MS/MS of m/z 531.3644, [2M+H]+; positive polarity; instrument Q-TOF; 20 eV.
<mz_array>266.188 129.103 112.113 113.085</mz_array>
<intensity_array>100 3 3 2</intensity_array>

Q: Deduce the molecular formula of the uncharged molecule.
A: C14H23N3O2
Q: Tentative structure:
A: NC(=O)C1CCC(NC(=O)NC2CC3CCCC32)C1
Q: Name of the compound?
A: rac-(1R,3S)-3-[({bicyclo[3.2.0]heptan-6-yl}carbamoyl)amino]cyclopentane-1-carboxamide
